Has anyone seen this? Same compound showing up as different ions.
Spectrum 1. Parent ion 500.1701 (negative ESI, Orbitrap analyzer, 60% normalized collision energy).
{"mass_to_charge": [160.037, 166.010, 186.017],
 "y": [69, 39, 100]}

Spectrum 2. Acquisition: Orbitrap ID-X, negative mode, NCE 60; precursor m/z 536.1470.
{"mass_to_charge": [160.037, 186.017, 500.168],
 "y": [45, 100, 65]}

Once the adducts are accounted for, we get 501.1774 from 500.1701 as [M-H]-, 501.1776 from 536.1470 as [M+Cl]-.
{"formula": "C28H22F3N5O", "fragments": "from the [M+Cl]- precursor, 186.017 C8H3F3NO-; 160.037 C7H5F3N-", "smiles": "Cc1ccc(C(=O)Nc2cccc(C(F)(F)F)c2)cc1-c1ccc2c(-c3cnn(C4CC4)c3)n[nH]c2c1", "name": "FGFR1/DDR2 inhibitor 1"}
